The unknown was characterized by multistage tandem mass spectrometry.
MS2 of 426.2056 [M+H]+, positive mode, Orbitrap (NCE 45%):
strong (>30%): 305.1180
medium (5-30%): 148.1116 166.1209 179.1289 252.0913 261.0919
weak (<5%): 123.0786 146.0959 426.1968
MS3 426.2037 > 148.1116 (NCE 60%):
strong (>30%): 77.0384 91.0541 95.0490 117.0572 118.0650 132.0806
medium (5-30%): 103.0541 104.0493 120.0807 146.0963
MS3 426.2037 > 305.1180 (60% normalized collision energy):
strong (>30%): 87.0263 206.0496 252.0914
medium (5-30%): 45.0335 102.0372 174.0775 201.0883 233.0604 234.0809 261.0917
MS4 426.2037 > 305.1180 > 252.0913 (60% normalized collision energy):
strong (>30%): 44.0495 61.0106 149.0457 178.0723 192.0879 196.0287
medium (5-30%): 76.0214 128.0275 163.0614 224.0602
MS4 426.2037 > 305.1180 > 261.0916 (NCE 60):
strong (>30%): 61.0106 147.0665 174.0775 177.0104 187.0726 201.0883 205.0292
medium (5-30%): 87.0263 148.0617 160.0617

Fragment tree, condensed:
C21H28N7OS+ -(C11H14N6OS)-> C10H14N+
C21H28N7OS+ -(C8H11N)-> C13H17N6OS+ -(C3H3N)-> C10H14N5OS+
C21H28N7OS+ -(C8H11N)-> C13H17N6OS+ -(C2H4O)-> C11H13N6S+
{"formula": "C21H27N7OS", "smiles": "CCN(CCNC(=O)c1nc(N2CCSCC2)c2cnn(C)c2n1)c1ccccc1", "name": "N-{2-[ETHYL(PHENYL)AMINO]ETHYL}-1-METHYL-4-(THIOMORPHOLIN-4-YL)-1H-PYRAZOLO[3,4-D]PYRIMIDINE-6-CARBOXAMIDE"}
